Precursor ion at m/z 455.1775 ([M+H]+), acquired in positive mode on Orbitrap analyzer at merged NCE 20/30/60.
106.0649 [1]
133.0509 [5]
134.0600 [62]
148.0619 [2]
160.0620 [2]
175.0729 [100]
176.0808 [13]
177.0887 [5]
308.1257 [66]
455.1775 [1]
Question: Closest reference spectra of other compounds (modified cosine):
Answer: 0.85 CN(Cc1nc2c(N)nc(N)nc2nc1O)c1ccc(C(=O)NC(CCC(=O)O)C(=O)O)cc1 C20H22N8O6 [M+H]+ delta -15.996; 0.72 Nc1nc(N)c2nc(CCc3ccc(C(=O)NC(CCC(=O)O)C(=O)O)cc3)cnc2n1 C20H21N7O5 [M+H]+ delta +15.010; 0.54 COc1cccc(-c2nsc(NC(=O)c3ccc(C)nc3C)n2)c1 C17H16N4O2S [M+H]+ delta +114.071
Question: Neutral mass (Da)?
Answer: 454.1713
Question: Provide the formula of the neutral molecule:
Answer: C20H22N8O5
Question: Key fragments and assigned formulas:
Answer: 308.1257 C15H14N7O+; 175.0729 C7H7N6+; 134.0600 C8H8NO+
Question: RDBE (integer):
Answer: 14
Question: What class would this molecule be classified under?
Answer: Amino acids, peptides, and analogues
Question: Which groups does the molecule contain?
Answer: carboxylic acid, amide, aniline nitrogen, benzene ring, pyrimidine
Question: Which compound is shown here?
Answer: methotrexate
Question: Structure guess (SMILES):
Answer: CN(Cc1cnc2nc(N)nc(N)c2n1)c1ccc(C(=O)NC(CCC(=O)O)C(=O)O)cc1
